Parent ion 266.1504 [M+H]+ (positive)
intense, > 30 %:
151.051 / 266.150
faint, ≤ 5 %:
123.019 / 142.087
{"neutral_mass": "265.1426", "formula": "C13H19N3O3", "rdbe": "6", "smiles": "CCOC1CCN(C(=O)c2cnn3c2OCCC3)C1", "instrument": "Bruker timsTOF Pro 2", "collision_energy": "20 eV", "ccs": "160.7"}
